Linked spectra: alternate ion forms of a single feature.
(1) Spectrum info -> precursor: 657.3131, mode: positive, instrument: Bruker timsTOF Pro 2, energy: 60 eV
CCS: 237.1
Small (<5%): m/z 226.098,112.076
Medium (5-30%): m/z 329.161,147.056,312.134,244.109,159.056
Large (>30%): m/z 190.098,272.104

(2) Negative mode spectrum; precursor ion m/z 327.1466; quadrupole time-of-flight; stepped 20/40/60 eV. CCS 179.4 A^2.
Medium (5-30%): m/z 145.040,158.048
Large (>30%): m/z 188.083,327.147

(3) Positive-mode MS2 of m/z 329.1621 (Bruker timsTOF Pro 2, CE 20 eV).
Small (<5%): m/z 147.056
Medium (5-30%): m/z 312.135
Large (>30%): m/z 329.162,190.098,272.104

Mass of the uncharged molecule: 328.1529 from 657.3131 as [2M+H]+; 328.1539 from 327.1466 as [M-H]-; 328.1548 from 329.1621 as [M+H]+.
Formula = C17H20N4O3
Fragments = from the [M-H]- precursor, 188.083 C10H10N3O-, 158.048 C9H6N2O-, 145.040 C8H5N2O-
Smiles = CCN1CC(C(=O)N(C)Cc2nc3ccccc3c(=O)[nH]2)CC1=O
